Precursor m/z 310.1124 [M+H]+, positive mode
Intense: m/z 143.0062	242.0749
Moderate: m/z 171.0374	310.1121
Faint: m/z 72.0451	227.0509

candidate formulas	C12H20FNO5S (+1.6 ppm), C15H17ClFN3O (+2.3 ppm), C12H23NO4S2 (-5.6 ppm); 40 CHNOPSFCl formulas within 10 ppm
formula	C15H17ClFN3O
groups	amide; benzene ring; imidazole; aryl fluoride; aryl chloride
smiles	CC(C)(C(=O)NCCn1ccnc1)c1ccc(Cl)cc1F
instrument	Bruker timsTOF Pro 2
collision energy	20/40/60 eV combined
ccs	172.0
